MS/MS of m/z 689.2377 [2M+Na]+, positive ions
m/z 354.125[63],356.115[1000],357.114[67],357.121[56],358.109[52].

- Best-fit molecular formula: C17H20ClN3O2
- SMILES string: Cn1cc(C2CCN(C(=O)COCc3ccccc3Cl)C2)cn1
- MS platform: Bruker timsTOF Pro 2
- Which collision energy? 20/40/60 eV combined
- CCS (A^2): 260.8
